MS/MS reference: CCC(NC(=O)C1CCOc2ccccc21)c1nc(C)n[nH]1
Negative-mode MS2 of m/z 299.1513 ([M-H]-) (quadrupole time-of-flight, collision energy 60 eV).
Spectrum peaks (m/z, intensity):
{"msms": [[82.0418, 229, "C3H4N3-"], [105.0713, 26, "C8H9-"], [106.0428, 37, "C5H4N3-"], [107.0506, 48, "C7H7O-"], [108.0569, 386, "C5H6N3-"], [117.0365, 63, "C8H5O-"], [121.0640, 21, "C8H9O-"], [122.0720, 999, "C6H8N3-"], [133.0664, 488, "C9H9O-"], [139.0986, 446, "C6H11N4-"]]}
Ion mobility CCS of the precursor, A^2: 177.0
